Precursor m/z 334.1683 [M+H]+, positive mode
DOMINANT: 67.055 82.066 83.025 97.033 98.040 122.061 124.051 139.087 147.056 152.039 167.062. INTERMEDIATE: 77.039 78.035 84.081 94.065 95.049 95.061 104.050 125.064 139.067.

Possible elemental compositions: C13H21F2N5O3 (-0.7 ppm), C17H24N3O2P (+1.2 ppm), C16H20FN5O2 (+2.8 ppm); 36 CHNOPSFCl formulas within 10 ppm. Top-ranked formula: C16H20FN5O2. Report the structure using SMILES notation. Cc1noc(C2CCCN(C(=O)NC(C)c3ccncc3F)C2)n1. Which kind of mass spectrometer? Bruker timsTOF Pro 2. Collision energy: 60 eV. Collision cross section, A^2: 175.9.
